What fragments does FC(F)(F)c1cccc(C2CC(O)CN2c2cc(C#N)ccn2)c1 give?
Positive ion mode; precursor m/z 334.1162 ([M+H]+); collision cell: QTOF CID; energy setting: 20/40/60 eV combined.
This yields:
m/z RelativeIntensity ion
334.117 100 C17H15F3N3O+
162.067 93 C8H8N3O+
103.030 48
316.106 35 C17H13F3N3+
144.056 30
177.052 26
157.063 22
156.056 19
132.056 14
256.088 11
128.063 8
105.045 6
76.019 6
120.056 6 C6H6N3+
276.094 5
117.045 4
